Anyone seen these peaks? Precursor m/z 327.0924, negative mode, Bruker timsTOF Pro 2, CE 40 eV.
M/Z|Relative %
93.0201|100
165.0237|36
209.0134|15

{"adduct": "[M-H]-", "candidate_formulas": "C16H16N4O2S (+0.9 ppm), C14H21N2O3PS (-4.2 ppm), C23H17Cl (-6.7 ppm); 69 CHNOPSFCl formulas within 10 ppm", "formula": "C16H16N4O2S", "fragments": "209.0134 C7H5N4O2S-, 165.0237 C6H5N4S-", "groups": "ester; benzene ring; thiazole", "smiles": "Cc1cccc(C(C)OC(=O)c2sc(-c3nnc[nH]3)nc2C)c1"}
